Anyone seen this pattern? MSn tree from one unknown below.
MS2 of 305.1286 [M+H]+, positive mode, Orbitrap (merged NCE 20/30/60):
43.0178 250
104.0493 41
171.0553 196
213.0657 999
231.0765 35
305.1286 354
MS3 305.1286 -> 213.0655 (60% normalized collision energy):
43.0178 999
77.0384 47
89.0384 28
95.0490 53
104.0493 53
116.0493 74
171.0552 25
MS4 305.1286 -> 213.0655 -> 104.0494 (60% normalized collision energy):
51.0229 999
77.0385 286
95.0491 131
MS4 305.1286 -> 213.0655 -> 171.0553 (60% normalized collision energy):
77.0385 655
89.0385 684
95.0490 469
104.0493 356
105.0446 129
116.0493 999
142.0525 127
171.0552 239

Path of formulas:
C19H17N2O2+ -(C7H8)-> C12H9N2O2+ -(C2H2O)-> C10H7N2O+
1. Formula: C19H16N2O2
2. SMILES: CC(=O)c1nn(-c2ccccc2)cc1C(=O)c1ccc(C)cc1
